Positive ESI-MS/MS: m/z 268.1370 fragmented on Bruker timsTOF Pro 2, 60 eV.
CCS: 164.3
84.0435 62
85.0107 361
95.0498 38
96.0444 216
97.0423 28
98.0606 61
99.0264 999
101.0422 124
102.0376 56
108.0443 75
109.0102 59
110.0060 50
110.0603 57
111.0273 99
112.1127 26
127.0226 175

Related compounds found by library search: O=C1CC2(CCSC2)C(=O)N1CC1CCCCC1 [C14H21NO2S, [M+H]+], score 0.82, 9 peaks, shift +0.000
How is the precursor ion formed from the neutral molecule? [M+H]+
What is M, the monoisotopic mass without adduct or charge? 267.1293
Formula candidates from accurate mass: C12H15F2N5 (+0.6 ppm), C7H21N7S2 (-1.0 ppm), C14H21NO2S (+1.6 ppm), C11H22FNO3S (-2.7 ppm), C11H19F2NO4 (+5.6 ppm); 11 CHNOPSFCl formulas within 10 ppm
Anyone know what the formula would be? C14H21NO2S
Report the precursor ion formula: C14H22NO2S+
Assigned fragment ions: 99.0264 C5H7S+; 96.0444 C5H6NO+; 85.0107 C4H5S+
Which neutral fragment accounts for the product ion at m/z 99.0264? C9H15NO2
Proposed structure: C1CCC(CCN2C(=O)CC3(CCSC3)C2=O)C1
